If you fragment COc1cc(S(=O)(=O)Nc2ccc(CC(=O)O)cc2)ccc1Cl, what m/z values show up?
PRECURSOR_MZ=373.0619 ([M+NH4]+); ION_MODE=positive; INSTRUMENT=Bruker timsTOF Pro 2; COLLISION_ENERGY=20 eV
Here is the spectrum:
106.066 100 C7H8N+
151.063 67
204.973 5 C7H6ClO3S+
CCS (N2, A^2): 186.5
